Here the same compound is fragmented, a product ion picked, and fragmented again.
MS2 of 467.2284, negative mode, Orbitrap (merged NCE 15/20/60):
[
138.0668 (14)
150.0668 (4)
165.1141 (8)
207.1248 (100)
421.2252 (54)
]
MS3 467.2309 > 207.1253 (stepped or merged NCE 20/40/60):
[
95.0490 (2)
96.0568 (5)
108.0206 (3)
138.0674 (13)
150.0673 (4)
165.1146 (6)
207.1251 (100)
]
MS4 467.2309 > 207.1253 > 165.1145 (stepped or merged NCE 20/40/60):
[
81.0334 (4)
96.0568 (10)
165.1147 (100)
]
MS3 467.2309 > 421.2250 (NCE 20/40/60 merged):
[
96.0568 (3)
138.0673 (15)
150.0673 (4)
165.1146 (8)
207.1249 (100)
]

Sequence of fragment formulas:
C25H31N4O5- -(C15H16O4)-> C10H15N4O- -(C2H2O)-> C8H13N4-
C25H31N4O5- -(CH2O2)-> C24H29N4O3-
Adduct: [M+HCOO]-
Formula: C24H30N4O3
Smiles: CC(=O)Nc1cn[nH]c1C1CCCN(C(=O)Cc2coc3cc(C)c(C(C)C)cc23)C1
